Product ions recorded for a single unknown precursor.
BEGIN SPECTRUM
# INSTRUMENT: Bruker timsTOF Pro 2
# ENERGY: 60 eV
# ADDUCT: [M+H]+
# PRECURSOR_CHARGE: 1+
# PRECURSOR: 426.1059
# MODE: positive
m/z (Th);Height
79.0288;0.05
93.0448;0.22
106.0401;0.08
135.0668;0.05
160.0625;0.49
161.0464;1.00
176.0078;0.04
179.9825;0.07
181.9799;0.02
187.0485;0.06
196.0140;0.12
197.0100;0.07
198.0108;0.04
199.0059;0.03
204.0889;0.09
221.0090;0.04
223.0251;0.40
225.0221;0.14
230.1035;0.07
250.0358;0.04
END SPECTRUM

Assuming [M+H]+, what neutral mass results? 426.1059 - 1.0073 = 425.0986 Da.
Of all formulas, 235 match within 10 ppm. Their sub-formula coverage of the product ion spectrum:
C17H20N3O8P -0.4 ppm, 100%
C20H19N5O2S2 +1.4 ppm, 100%
C17H15ClF3N7O +1.8 ppm, 100%
Fragment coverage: C17H15ClF3N7O equals C17H20N3O8P. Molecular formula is C17H15ClF3N7O (+1.8 ppm, RDBE 12).
Given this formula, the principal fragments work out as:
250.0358 C9H8ClF3N3+, loss of C8H8N4O
230.1035 C11H12N5O+, loss of C6H4ClF3N2
223.0251 C8H7ClF3N2+, loss of C9H9N5O
197.0100 C6H5ClF3N2+, loss of C11H11N5O
187.0485 C8H6F3N2+, loss of C9H10ClN5O
179.9825 C6H2ClF3N+, loss of C11H14N6O
161.0464 C7H5N4O+, loss of C10H11ClF3N3
135.0668 C6H7N4+, loss of C11H9ClF3N3O
93.0448 C5H5N2+, loss of C12H11ClF3N5O
Explained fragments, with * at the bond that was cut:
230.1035 *CCN(CC*)C(=O)c1nc2nccc(C)n2n1
197.0100 *N(*)c1ncc(C(F)(F)F)cc1Cl
179.9825 *c1ncc(C(F)(F)F)cc1Cl
161.0464 *C(=O)c1nc2nccc(C)n2n1
ID: Cc1ccnc2nc(C(=O)N3CCN(c4ncc(C(F)(F)F)cc4Cl)CC3)nn12  FORMULA: C17H15ClF3N7O
